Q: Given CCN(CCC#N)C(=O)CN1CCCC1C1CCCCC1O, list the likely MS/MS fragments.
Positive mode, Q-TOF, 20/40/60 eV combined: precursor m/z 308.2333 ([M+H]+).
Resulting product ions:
308.2338 100
290.2222 13
208.1450 16
182.1550 5
164.1442 18
135.1178 4
111.0924 5
107.0862 3
93.0706 5
91.0547 3
84.0812 34
82.0655 13
81.0701 3
79.0546 4
77.0387 3
67.0547 2
